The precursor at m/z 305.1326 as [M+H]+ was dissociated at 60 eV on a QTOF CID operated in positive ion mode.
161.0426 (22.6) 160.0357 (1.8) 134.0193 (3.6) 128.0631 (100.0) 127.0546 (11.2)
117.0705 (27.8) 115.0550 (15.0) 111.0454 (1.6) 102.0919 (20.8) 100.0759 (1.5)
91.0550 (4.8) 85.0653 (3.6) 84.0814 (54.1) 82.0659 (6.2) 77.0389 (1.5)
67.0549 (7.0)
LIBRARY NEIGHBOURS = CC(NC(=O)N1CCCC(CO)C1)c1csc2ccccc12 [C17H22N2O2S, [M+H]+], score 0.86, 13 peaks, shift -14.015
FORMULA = C16H20N2O2S
FRAGMENTS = 161.0426 C10H9S+; 102.0919 C5H12NO+; 84.0814 C5H10N+; 82.0659 C5H8N+; 67.0549 C5H7+
SMILES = O=C(NCCc1csc2ccccc12)N1CCCC1CO
